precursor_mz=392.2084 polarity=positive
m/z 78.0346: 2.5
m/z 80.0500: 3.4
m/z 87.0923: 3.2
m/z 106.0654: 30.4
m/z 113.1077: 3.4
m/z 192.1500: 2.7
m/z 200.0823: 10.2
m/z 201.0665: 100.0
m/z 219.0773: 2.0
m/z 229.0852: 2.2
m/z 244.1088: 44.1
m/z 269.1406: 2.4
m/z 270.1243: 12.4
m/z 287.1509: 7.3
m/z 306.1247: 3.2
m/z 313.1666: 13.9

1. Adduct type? [M+H]+
2. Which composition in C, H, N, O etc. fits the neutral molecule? C22H25N5O2
3. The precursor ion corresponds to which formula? C22H26N5O2+
4. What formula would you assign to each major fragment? 313.1666 C17H21N4O2+; 270.1243 C15H16N3O2+; 244.1088 C13H14N3O2+; 201.0665 C11H9N2O2+; 106.0654 C7H8N+
5. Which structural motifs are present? amide; methoxy; tertiary amine; benzene ring; pyridine; piperazine; pyrazole
6. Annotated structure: COc1ccccc1-c1cc(C(=O)N2CCN(C(C)c3ccccn3)CC2)[nH]n1
7. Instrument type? Bruker timsTOF Pro 2
8. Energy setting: 40 eV
9. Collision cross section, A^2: 204.2
